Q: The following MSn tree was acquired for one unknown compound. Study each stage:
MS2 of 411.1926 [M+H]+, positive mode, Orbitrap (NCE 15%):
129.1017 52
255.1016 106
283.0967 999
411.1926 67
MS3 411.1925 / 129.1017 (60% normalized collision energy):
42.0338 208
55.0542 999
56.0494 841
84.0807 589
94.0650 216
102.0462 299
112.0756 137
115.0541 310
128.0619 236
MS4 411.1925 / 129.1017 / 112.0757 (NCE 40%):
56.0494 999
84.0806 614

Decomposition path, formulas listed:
C23H27N2O5+, minus C17H14O4 gives C6H13N2O+, minus H3N gives C6H10NO+
- From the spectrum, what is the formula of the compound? C23H26N2O5
- What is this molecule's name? 1-[(2,3,5,9-tetramethyl-7-oxo-7H-furo[3,2-g]chromen-6-yl)acetyl]piperidine-4-carboxamide
- Top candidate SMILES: Cc1oc2c(C)c3oc(=O)c(CC(=O)N4CCC(C(N)=O)CC4)c(C)c3cc2c1C
